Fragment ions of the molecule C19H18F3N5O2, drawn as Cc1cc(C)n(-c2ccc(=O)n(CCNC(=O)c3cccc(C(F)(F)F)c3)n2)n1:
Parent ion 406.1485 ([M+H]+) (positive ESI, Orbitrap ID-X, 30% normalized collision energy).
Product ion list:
30-100%: [191.0926,216.0631,217.1083]
5-30%: [173.0208,406.1482]
0-5%: [216.1249]
